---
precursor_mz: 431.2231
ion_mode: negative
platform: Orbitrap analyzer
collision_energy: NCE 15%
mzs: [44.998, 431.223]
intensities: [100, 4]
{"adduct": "[M+HCOO]-", "neutral_mass": "386.2239", "candidate_formulas": "C24H31FO3 (-2.1 ppm), C19H34N2O4S (+2.5 ppm), C17H37ClFN2O2P (-4.2 ppm), C20H27FN6O (+4.8 ppm); 29 CHNOPSFCl formulas within 5 ppm", "formula": "C19H34N2O4S", "groups": "amide, alcohol, morpholine", "smiles": "CC(C)(C)CCC1(O)CC(C(=O)N2CCOC3(CCS(=N)(=O)CC3)C2)C1"}
